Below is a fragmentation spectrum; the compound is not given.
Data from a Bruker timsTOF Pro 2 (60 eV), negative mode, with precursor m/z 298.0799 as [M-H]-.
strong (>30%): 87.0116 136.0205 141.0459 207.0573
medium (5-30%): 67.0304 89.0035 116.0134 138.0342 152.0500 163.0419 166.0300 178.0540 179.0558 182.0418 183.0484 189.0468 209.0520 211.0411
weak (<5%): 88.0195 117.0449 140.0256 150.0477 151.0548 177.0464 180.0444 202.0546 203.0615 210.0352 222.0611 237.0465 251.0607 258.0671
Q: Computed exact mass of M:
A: 299.0870
Q: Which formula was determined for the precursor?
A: C16H10F2N3O-
Q: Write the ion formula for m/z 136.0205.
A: C7H3FNO-
Q: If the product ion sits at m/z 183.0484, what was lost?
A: C4H4FN2O
Q: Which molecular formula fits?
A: C16H11F2N3O
Q: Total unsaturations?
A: 12
Q: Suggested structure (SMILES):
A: O=C(Nc1ccc(F)cc1F)c1cccc(-n2cccn2)c1
